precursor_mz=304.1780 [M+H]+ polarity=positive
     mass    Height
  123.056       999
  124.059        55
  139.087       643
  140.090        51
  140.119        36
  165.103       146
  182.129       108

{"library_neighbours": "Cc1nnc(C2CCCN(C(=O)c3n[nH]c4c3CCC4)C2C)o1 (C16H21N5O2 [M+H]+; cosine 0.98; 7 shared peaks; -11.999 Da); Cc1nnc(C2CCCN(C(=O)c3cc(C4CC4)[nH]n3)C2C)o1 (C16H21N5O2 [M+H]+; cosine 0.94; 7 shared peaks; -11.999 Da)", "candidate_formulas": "C13H26N3O3P (-1.5 ppm), C14H26ClN3O2 (-2.1 ppm), C15H21N5O2 (+4.0 ppm), C10H22ClN9 (+6.8 ppm); 16 CHNOPSFCl formulas within 10 ppm", "formula": "C15H21N5O2", "groups": "amide; piperidine; pyrazole", "smiles": "Cc1nnc(C2CCCN(C(=O)c3n[nH]c(C)c3C)C2C)o1", "name": "(2S,3S)-1-(4,5-dimethyl-1H-pyrazole-3-carbonyl)-2-methyl-3-(5-methyl-1,3,4-oxadiazol-2-yl)piperidine", "instrument": "Bruker timsTOF Pro 2", "collision_energy": "40 eV", "ccs": "170.5"}
